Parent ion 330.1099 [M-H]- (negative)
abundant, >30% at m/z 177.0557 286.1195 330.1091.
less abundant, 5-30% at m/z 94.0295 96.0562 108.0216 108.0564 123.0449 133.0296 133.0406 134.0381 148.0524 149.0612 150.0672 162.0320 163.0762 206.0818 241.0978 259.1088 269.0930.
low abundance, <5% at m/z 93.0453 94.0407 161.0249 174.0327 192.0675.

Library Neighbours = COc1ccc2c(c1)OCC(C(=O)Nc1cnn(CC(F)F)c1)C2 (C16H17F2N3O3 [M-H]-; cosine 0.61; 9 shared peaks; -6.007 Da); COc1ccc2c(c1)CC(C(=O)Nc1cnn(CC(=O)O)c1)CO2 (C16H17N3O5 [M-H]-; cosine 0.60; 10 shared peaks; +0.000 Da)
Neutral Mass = 331.1168
Formula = C16H17N3O5
Precursor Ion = C16H16N3O5-
Fragments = 286.1195 C15H16N3O3-, 269.0930 C15H13N2O3-, 241.0978 C14H13N2O2-, 177.0557 C10H9O3-, 163.0762 C10H11O2-, 150.0672 C7H8N3O-, 148.0524 C7H6N3O-, 133.0296 C8H5O2-
Rdbe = 10
Smiles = COc1ccc2c(c1)OCC(C(=O)Nc1cnn(CC(=O)O)c1)C2
Instrument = Bruker timsTOF Pro 2
Collision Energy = 20/40/60 eV combined
Ccs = 182.0
